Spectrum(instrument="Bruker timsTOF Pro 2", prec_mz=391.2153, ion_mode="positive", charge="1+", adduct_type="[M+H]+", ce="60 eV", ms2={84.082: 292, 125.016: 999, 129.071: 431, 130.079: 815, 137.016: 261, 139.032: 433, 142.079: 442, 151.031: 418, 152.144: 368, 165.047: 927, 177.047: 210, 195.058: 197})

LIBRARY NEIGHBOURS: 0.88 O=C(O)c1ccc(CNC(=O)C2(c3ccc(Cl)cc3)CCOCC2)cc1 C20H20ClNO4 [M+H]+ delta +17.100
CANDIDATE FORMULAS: C22H31ClN2O2 (+1.6 ppm), C12H32ClFN8OS (-3.1 ppm), C21H36Cl2O2 (-3.1 ppm), C22H30O6 (+9.7 ppm); 72 CHNOPSFCl formulas within 10 ppm
FORMULA: C22H31ClN2O2
SMILES: O=C(NC1CCN(C2CCCC2)CC1)C1(c2cccc(Cl)c2)CCOCC1
